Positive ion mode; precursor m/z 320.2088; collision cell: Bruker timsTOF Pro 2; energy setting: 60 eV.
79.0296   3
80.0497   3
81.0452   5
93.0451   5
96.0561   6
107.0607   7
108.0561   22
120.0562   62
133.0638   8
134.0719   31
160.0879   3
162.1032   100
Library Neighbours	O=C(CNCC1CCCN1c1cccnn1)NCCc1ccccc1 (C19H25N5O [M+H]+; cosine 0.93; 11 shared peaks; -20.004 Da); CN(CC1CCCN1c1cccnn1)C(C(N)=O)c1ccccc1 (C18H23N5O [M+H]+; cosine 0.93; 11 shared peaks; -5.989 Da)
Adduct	[M+H]+
Neutral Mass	319.2008
Candidate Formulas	C13H26FN5O3 (-1.4 ppm), C16H25N5O2 (+2.2 ppm), C16H33NOS2 (+3.7 ppm), C13H29N5O2S (-8.4 ppm); 12 CHNOPSFCl formulas within 10 ppm
Formula	C16H25N5O2
Groups	amide, secondary amine, pyrrolidine
Smiles	O=C(CNCC1CCCN1c1cccnn1)NC1CCOCC1
